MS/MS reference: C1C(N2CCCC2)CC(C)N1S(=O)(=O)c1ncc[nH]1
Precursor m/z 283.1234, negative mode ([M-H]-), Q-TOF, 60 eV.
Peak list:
strong (>30%): 82.017 66.023 [C3H2N2-]
medium (5-30%): 65.015 [C3HN2-] 129.984 [C3H2N2O2S-]
weak (<5%): 67.030 [C3H3N2-] 67.033
